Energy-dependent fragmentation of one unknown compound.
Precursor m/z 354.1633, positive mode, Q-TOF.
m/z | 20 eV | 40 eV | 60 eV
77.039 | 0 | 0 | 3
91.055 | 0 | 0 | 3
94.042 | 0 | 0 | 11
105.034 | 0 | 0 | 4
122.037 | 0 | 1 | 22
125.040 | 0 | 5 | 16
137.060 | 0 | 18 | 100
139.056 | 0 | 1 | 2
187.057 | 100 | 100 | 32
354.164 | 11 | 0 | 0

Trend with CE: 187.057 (C9H9F2O2+) dominant early, 137.060 (C8H9O2+) dominant late.
Which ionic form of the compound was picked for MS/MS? [M+H]+
Annotated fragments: 187.057 C9H9F2O2+, 137.060 C8H9O2+
Which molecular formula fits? C17H21F2N3O3
Molecular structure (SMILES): COc1ccc(CNc2nnc(CC3CCCC3)o2)cc1OC(F)F
